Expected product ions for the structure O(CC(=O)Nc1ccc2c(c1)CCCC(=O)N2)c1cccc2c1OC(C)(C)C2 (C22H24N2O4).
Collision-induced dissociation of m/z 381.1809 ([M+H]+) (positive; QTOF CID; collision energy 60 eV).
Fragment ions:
+++ >30%:
131.0747 [C9H9N+], 161.0716 [C9H9N2O+], 171.0920 [C11H11N2+], 176.0947 [C10H12N2O+], 199.0870 [C12H11N2O+], 217.0975 [C12H13N2O2+]
++ 5-30%:
133.0771 [C8H9N2+], 135.0444 [C8H7O2+], 144.0802 [C10H10N+], 147.0818 [C10H11O+], 148.0637 [C8H8N2O+], 149.0624, 157.0846, 158.0849 [C10H10N2+], 189.1029 [C11H13N2O+]
Collision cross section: 206.2
